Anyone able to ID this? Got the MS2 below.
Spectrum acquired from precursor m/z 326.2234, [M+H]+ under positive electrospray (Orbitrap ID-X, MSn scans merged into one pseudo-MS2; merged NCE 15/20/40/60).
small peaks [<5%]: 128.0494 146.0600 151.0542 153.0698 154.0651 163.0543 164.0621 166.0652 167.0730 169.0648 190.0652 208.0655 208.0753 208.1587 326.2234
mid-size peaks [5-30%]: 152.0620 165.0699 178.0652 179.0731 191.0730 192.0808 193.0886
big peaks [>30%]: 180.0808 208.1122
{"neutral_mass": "325.2154", "precursor_ion": "C20H28N3O+", "fragments": "208.1122 C15H14N+; 193.0886 C14H11N+; 192.0808 C14H10N+; 191.0730 C14H9N+; 180.0808 C13H10N+; 179.0731 C13H9N+; 178.0652 C13H8N+; 165.0699 C13H9+", "formula": "C20H27N3O", "rdbe": "9", "groups": "alcohol, secondary amine, benzene ring, indole", "smiles": "CCn1c2ccccc2c2cc(CNCCNCC(C)O)ccc21", "name": "1-[(2-{[(9-ethyl-9H-carbazol-3-yl)methyl]amino}ethyl)amino]propan-2-ol"}
